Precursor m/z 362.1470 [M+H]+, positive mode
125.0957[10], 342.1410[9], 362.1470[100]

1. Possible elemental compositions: C19H18F3N3O (-1.3 ppm), C16H25ClFN3OS (+1.8 ppm), C15H24ClN3O5 (-2.0 ppm), C15H27Cl2F2NO2 (+2.9 ppm); 37 CHNOPSFCl formulas within 5 ppm
2. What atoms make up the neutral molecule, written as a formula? C19H18F3N3O
3. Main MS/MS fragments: 342.1410 C19H18F2N3O+
4. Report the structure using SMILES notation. N(C(=O)c1ccc(N2CCc3cccc(C(F)(F)F)c3C2)nc1)C1CC1
5. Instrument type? Orbitrap ID-X
6. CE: NCE 20
